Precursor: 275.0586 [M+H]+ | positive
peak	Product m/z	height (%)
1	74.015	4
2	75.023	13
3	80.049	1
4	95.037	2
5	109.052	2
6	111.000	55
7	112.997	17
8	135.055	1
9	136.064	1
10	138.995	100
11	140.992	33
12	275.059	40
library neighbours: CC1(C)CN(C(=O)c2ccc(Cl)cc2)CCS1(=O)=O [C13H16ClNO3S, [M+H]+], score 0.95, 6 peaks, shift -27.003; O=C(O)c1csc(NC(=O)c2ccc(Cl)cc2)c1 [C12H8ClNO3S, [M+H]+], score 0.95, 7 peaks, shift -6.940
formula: C14H11ClN2O2
fragments: 138.995 C7H4ClO+; 111.000 C6H4Cl+; 75.023 C6H3+; 74.015 C6H2+
groups: amide, benzene ring, pyridine, aryl chloride
smiles: O=C(c1ccccc1Cl)N1CCOc2ncccc21
instrument: Bruker timsTOF Pro 2
collision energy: 20/40/60 eV combined
ccs: 156.1
